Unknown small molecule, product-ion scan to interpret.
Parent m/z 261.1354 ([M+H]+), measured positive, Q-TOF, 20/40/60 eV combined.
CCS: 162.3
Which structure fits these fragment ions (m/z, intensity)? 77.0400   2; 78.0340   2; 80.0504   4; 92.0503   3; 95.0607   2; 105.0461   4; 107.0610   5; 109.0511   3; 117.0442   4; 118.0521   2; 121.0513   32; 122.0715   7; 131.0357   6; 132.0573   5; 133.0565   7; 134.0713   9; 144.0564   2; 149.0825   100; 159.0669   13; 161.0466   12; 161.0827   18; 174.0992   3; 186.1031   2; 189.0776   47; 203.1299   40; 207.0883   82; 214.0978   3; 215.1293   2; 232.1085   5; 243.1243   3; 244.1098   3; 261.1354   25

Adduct [M+H]+ -> M = 261.1354 - 1.0073 = 260.1281 Da
Even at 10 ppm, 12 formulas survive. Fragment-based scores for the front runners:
C13H16N4O2 +3.1 ppm, 98%
C11H21N2O3P -3.3 ppm, 95%
C12H21ClN2O2 -4.0 ppm, 60%
C8H17ClN8 +6.4 ppm, 43%
C12H20O6 +8.2 ppm, 84%
Formula C13H16N4O2 matches the most product ion signal (+3.1 ppm, 8 rings plus double bonds).
Sub-formulas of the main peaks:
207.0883 C9H11N4O2+, loss of C4H6
203.1299 C11H15N4+, loss of C2H2O2
189.0776 C9H9N4O+, loss of C4H8O
161.0827 C8H9N4+, loss of C5H8O2
161.0466 C7H5N4O+, loss of C6H12O
159.0669 C8H7N4+, loss of C5H10O2
149.0825 C7H9N4+, loss of C6H8O2
134.0713 C7H8N3+, loss of C6H9NO2
121.0513 C5H5N4+, loss of C8H12O2
Final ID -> N(C(=O)COCC1CC1)c1[nH]nc(C2CC2)c1C#N | C13H16N4O2
